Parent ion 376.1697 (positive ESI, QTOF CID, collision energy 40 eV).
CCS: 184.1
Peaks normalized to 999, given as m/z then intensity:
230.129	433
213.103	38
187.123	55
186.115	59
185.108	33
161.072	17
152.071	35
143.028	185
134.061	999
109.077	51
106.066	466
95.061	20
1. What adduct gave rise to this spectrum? [M+H]+
2. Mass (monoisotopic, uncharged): 375.1617
3. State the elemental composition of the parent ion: C19H26N3O3S+
4. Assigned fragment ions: 143.028 C5H7N2OS+, 134.061 C8H8NO+, 106.066 C7H8N+
5. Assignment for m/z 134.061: C8H8NO+
6. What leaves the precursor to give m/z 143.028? C14H19NO2
7. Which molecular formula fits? C19H25N3O3S
8. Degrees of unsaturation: 9
9. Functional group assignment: amide, benzene ring, imidazole
10. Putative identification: 4-{[(1-cyclohexyl-4,5-dimethyl-1H-imidazol-2-yl)sulfonyl]methyl}benzamide
11. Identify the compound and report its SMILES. n1(C2CCCCC2)c(S(=O)(=O)Cc2ccc(C(N)=O)cc2)nc(C)c1C
